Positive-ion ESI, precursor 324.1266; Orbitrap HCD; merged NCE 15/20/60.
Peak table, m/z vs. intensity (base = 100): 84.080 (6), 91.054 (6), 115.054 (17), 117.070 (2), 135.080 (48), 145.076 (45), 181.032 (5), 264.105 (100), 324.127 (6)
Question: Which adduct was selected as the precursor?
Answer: [M+H]+
Question: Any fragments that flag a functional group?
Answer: 91.054 = benzyl/tropylium, 84.080 = tetrahydropyridinium (piperidine type)
Question: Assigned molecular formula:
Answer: C16H21NO4S
Question: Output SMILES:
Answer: O=C(O)CC1CCCCN1S(=O)(=O)c1ccc2c(c1)CCC2
